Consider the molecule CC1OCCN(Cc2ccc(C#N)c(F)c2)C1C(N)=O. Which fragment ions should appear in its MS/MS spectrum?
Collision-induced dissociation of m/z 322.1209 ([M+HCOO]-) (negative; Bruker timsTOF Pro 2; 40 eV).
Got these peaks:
M/Z,Intensity
114.032,22
134.041,60
141.045,999
161.052,239
